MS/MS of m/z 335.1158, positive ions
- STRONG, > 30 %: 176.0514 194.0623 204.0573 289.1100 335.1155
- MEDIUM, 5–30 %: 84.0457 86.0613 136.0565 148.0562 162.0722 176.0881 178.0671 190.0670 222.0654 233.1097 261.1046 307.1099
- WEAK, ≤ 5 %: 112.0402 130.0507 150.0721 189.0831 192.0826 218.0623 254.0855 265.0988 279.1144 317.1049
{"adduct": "[M+H]+", "neutral_mass": "334.1077", "candidate_formulas": "C15H15FN4O4 (+2.4 ppm), C12H22ClF3N2OS (-2.5 ppm), C8H20F2N6O2S2 (+8.4 ppm); 80 CHNOPSFCl formulas within 10 ppm", "formula": "C15H15FN4O4", "fragments": "289.1100 C14H14FN4O2+, 204.0573 C10H7FN3O+, 130.0507 C5H8NO3+, 86.0613 C4H8NO+, 84.0457 C4H6NO+", "neutral_losses": "CH2O2 (formic acid (or H2O + CO)) to 289.1100", "smiles": "Cc1c(C(=O)N2CCOCC2C(=O)O)nnn1-c1ccc(F)cc1", "instrument": "Bruker timsTOF Pro 2", "collision_energy": "20 eV", "ccs": "175.6"}
